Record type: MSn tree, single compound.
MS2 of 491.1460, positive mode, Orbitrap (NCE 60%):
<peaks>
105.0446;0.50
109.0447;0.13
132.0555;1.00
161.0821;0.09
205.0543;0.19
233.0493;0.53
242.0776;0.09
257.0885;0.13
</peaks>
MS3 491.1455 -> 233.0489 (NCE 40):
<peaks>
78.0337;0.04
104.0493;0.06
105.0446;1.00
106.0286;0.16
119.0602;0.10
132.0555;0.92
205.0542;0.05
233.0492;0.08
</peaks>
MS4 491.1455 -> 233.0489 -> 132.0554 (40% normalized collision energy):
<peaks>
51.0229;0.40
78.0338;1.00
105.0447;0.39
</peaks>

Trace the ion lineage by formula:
C25H21F2N6OS+ -(C15H12F2N2)-> C10H9N4OS+
Adduct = [M+H]+
Formula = C25H20F2N6OS
Smiles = Cn1c(SCC(=O)N2N=C(c3ccc(F)cc3)CC2c2ccc(F)cc2)nnc1-c1ccncc1
